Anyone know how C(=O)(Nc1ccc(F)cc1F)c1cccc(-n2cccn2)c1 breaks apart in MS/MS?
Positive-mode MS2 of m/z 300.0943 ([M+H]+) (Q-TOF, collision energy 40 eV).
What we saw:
big peaks (30-100%): 171.056 [C10H7N2O+],143.061,128.031 [C6H4F2N+]. mid-size peaks (5-30%): 145.076 [C9H9N2+],142.053,118.066,116.050. small peaks (0-5%): 156.026 [C7H4F2NO+],101.021,91.055,89.039.
